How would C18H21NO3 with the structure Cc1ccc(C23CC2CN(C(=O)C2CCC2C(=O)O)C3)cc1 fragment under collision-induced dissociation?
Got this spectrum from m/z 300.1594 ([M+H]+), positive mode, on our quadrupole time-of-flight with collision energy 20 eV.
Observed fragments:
strong (>30%): 157.102 282.150
medium (5-30%): 126.055 174.128 300.159
weak (<5%): 105.070 142.078 190.087
CCS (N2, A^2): 174.9
